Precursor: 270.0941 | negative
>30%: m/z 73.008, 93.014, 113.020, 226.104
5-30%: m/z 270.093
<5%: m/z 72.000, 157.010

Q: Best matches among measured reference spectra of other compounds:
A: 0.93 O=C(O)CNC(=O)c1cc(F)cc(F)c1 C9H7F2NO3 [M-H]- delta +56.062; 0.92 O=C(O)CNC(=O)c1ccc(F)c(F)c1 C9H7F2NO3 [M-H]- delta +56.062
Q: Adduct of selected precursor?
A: [M-H]-
Q: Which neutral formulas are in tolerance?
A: C7H16F2N5O2P (+1.5 ppm), C16H14FNO2 (+1.9 ppm), C13H15F2NO3 (-2.3 ppm); 13 CHNOPSFCl formulas within 5 ppm
Q: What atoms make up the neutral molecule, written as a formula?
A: C13H15F2NO3
Q: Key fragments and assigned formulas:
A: 226.104 C12H14F2NO-; 113.020 C6H3F2-; 93.014 C6H2F-; 73.008 C6H-; 72.000 C6-
Q: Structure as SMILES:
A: CC(C)CC(NC(=O)c1ccc(F)c(F)c1)C(=O)O
Q: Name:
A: 2-[(3,4-DIFLUOROPHENYL)FORMAMIDO]-4-METHYLPENTANOIC ACID
Q: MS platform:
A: Orbitrap ID-X, MSn scans merged into one pseudo-MS2
Q: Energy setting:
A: stepped or merged NCE 20/30/40/60
